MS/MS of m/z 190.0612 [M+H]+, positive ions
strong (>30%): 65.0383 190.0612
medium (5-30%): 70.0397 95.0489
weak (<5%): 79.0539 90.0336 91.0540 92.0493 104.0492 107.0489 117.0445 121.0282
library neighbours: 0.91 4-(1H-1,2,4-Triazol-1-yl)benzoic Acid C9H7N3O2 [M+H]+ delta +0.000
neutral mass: 189.0538
candidate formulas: C9H7N3O2 (+0.5 ppm), C6H11ClF3N (+3.8 ppm), C4H10F3N3S (-4.4 ppm)
formula: C9H7N3O2
smiles: O=C(O)c1cccc(-n2cncn2)c1
instrument: Orbitrap ID-X, MSn scans merged into one pseudo-MS2
collision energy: NCE 20/40/45/60 merged
